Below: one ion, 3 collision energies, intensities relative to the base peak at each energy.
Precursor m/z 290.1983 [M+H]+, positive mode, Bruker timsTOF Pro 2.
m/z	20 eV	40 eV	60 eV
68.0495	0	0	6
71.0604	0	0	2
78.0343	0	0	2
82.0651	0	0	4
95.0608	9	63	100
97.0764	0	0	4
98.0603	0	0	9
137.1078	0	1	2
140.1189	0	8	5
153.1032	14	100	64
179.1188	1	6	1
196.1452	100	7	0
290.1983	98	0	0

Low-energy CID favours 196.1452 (C10H18N3O+), whereas high-energy CID favours 95.0608 (C5H7N2+).
{"fragments": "196.1452 C10H18N3O+, 153.1032 C8H13N2O+, 95.0608 C5H7N2+", "formula": "C15H23N5O", "smiles": "CCc1nnc(C2CCCN(CCc3cn[nH]c3)C2C)o1"}
